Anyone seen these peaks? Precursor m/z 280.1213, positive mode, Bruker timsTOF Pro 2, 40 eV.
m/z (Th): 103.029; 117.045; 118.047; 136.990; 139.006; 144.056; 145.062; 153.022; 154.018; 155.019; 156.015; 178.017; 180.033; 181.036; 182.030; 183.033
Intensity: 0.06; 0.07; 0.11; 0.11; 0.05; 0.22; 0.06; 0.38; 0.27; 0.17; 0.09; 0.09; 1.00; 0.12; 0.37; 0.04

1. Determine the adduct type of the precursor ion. [M+H]+
2. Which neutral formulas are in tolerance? C11H21NO5S (-0.1 ppm), C14H18ClN3O (+0.7 ppm), C12H22FNOS2 (+4.8 ppm), C7H15ClFN9 (+6.2 ppm); 21 CHNOPSFCl formulas within 10 ppm
3. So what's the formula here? C14H18ClN3O
4. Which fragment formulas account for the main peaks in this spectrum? 180.033 C8H7ClN3+, 154.018 C6H5ClN3+, 153.022 C7H6ClN2+
5. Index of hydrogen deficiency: 7
6. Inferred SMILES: CC(C)CC1COCCN1c1ncc(C#N)cc1Cl
